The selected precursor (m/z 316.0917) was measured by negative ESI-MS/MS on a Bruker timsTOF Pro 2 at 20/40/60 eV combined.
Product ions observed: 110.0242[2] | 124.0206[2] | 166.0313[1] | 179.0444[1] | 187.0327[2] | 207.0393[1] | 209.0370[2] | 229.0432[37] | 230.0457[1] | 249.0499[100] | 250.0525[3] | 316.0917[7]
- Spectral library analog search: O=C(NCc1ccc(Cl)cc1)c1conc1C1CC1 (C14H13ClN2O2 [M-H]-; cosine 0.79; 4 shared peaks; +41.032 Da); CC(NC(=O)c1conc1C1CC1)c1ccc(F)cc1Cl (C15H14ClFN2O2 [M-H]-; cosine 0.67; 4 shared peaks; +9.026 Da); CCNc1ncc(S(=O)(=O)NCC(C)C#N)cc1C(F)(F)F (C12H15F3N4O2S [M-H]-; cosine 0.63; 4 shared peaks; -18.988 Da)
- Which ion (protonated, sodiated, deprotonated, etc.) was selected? [M-H]-
- What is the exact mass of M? 317.0987
- Formula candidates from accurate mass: C9H20ClN3O7 (0.0 ppm), C13H14F3N3O3 (+0.8 ppm), C10H16ClN7O3 (-4.2 ppm); 54 CHNOPSFCl formulas within 10 ppm
- Deduce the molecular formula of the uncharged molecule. C13H14F3N3O3
- Structure, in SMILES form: O=C(NC1CCN(CC(F)(F)F)C1=O)c1conc1C1CC1
